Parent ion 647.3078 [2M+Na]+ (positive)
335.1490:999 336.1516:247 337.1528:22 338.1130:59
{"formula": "C17H20N4O2", "instrument": "Bruker timsTOF Pro 2", "collision_energy": "40 eV", "ccs": "237.4"}
